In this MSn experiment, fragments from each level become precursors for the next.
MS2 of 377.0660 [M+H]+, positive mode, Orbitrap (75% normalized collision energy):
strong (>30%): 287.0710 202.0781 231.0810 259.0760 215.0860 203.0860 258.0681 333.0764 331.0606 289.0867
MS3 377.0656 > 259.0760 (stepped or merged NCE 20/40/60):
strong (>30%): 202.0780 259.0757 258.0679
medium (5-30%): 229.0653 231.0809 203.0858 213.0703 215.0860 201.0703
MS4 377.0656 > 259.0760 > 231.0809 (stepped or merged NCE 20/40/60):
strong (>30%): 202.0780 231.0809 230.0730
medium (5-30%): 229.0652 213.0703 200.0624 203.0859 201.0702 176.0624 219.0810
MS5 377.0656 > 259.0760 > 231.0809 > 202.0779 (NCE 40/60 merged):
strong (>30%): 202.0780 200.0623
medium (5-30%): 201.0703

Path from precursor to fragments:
C21H13O7+ -(C3H2O5)-> C18H11O2+ -(CO)-> C17H11O+ -(CHO)-> C16H10+
Formula: C21H12O7
Smiles: c1cc(C(=O)O)cc2c1C1(OC2=O)c2ccc(O)cc2Oc2cc(O)ccc21
Name: 5-Carboxyfluorescein
